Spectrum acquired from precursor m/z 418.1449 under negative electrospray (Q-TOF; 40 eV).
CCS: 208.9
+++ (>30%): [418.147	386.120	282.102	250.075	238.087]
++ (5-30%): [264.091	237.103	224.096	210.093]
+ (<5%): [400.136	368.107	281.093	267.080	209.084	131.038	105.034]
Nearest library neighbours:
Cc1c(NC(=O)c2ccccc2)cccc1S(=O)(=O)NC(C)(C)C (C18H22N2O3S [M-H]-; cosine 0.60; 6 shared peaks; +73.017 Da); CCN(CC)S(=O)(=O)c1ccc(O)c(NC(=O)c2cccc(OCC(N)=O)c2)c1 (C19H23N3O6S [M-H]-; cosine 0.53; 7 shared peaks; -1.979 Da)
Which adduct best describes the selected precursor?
[M-H]-
MolecularFormula:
C20H25N3O5S
Q: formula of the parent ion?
C20H24N3O5S-
Which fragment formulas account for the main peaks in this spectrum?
400.136 C20H22N3O4S-; 386.120 C19H20N3O4S-; 281.093 C16H13N2O3-; 238.087 C15H12NO2-; 237.103 C15H13N2O-; 210.093 C14H12NO-; 131.038 C8H5NO-
Can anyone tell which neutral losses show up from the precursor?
H2O (water) to 400.136, CH4O (methanol) to 386.120
Predicted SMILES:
CCN(CC)S(=O)(=O)c1ccc(C)c(NC(=O)c2ccc(NC(=O)OC)cc2)c1
